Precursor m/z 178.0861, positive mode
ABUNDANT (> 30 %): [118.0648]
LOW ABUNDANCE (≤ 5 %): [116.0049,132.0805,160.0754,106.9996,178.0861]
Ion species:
[M+H]+
Determine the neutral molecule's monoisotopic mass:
177.0790
Possible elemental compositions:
C10H11NO2 (-0.9 ppm), C5H12ClN5 (+4.0 ppm)
Which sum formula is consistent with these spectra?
C10H11NO2
Rings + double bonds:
6
Tentative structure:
O=C(O)CC1CNc2ccccc21
Instrument:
Orbitrap ID-X
CE:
NCE 30
